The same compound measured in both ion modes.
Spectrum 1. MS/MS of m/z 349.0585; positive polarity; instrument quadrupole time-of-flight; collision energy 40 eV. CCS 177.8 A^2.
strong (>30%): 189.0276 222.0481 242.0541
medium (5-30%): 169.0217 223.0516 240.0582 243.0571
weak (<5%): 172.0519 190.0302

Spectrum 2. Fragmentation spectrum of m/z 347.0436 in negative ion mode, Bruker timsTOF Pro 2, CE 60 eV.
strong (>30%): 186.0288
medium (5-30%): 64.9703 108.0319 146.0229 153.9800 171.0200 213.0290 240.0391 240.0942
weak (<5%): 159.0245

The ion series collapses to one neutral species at 348.0512 from 349.0585 as [M+H]+, 348.0509 from 347.0436 as [M-H]-.
Provide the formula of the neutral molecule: C12H11F3N4O3S. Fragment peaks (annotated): from the [M+H]+ precursor, 242.0541 C10H7F3N3O+. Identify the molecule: 2-methyl-5-{3-[2-(trifluoromethyl)pyridin-4-yl]-1,2,4-oxadiazol-5-yl}-1lambda6,2-thiazolidine-1,1-dione. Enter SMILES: CN1CCC(c2nc(-c3ccnc(C(F)(F)F)c3)no2)S1(=O)=O.
